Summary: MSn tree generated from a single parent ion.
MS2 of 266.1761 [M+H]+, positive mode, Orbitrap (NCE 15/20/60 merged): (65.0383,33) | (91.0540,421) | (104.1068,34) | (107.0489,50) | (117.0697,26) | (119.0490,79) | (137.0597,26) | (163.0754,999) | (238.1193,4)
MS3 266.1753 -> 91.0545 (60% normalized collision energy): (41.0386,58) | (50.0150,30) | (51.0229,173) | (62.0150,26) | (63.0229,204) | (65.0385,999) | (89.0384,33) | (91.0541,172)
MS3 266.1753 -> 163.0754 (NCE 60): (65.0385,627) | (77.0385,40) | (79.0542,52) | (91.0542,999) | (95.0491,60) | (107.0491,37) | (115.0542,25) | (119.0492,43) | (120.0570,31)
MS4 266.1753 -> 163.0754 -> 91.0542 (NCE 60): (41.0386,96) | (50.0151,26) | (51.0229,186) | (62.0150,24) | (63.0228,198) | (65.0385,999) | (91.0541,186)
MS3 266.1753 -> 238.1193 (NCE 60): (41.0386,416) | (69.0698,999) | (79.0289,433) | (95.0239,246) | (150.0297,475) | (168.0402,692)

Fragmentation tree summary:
C15H24NO3+ -(C8H17NO3)-> C7H7+
C15H24NO3+ -(C5H13NO)-> C10H11O2+ -(C3H4O2)-> C7H7+
formula: C15H23NO3
smiles: CC(NCC(O)C(C)C)c1ccc2c(c1)OCCO2
